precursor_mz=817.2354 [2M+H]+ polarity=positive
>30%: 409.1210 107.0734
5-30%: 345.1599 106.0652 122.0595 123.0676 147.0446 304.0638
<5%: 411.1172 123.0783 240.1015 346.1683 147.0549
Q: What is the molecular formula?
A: C22H20N2O4S
Q: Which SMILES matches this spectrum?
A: CN(c1ccccc1)S(=O)(=O)c1cccc(NC(=O)c2ccc3c(c2)CCO3)c1
Q: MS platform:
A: Bruker timsTOF Pro 2
Q: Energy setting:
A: 40 eV
Q: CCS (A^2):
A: 269.1
